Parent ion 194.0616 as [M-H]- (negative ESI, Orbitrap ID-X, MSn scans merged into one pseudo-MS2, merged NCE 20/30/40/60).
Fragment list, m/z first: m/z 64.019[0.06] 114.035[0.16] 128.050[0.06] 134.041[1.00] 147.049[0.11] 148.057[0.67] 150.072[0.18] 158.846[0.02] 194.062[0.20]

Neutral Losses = CO2 (carbon dioxide) to 150.072; CH2O2 (formic acid (or H2O + CO)) to 148.057
Formula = C10H10FNO2
Smiles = O=C(O)C1CNc2ccc(F)cc2C1
